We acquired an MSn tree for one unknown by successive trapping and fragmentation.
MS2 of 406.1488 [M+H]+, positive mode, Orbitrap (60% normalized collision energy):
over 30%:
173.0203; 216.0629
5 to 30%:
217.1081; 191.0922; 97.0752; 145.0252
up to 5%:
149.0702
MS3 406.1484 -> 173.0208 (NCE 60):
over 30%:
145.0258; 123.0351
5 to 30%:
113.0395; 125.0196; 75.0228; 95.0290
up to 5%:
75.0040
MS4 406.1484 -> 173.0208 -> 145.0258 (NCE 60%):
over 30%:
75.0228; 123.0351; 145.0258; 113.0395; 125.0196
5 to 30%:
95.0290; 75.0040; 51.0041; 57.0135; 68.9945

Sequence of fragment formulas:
C19H19F3N5O2+ -(C11H15N5O)-> C8H4F3O+ -(CO)-> C7H4F3+
Formula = C19H18F3N5O2
Smiles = Cc1cc(C)n(-c2ccc(=O)n(CCNC(=O)c3cccc(C(F)(F)F)c3)n2)n1
